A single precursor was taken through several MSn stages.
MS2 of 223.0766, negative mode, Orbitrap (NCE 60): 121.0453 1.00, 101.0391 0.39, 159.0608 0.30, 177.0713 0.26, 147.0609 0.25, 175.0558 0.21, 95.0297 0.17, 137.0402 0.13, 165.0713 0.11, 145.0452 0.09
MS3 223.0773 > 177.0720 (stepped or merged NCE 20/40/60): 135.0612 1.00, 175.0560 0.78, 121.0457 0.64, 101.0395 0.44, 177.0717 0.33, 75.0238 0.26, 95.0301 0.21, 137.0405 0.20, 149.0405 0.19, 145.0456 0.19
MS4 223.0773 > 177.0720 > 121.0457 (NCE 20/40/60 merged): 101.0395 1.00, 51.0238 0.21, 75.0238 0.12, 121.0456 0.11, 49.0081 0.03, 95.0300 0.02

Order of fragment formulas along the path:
C12H12FO3- -(CH2O2)-> C11H10FO- -(C3H4O)-> C8H6F-
Adduct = [M-H]-
Formula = C12H13FO3
Smiles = O=C(O)C1(c2cccc(F)c2)CCOCC1
